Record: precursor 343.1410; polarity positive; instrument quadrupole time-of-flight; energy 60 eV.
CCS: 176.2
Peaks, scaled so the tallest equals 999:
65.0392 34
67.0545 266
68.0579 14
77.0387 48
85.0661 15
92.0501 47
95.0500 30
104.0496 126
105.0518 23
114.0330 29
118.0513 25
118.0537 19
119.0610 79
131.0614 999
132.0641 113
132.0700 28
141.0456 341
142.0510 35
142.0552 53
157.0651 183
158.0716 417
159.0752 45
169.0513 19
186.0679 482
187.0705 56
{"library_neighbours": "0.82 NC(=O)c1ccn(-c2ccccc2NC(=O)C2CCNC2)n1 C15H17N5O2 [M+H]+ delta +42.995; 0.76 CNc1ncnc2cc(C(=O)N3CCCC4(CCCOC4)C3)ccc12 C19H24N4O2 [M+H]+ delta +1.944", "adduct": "[M+H]+", "candidate_formulas": "C14H19FN4O5 (-0.7 ppm), C17H18N4O4 (+2.7 ppm), C15H28Cl2O4 (-8.0 ppm); 65 CHNOPSFCl formulas within 10 ppm", "formula": "C17H18N4O4", "fragments": "186.0679 C10H8N3O+; 158.0716 C9H8N3+; 157.0651 C11H9O+; 142.0552 C9H6N2+; 141.0456 C9H5N2+; 104.0496 C7H6N+; 77.0387 C6H5+; 67.0545 C5H7+", "smiles": "c1cc(C(N)=O)nn1-c1ccccc1NC(=O)C1CCC(C(=O)O)C1"}
